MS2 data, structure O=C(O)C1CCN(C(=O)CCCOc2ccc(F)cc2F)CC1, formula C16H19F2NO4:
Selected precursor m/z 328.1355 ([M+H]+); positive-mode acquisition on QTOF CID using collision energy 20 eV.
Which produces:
> 30 %: 198.1137; 328.1361 [C16H20F2NO4+]; 130.0871 [C6H12NO2+] | 5–30 %: 199.0572 [C10H9F2O2+] | ≤ 5 %: 112.0770 [C6H10NO+]
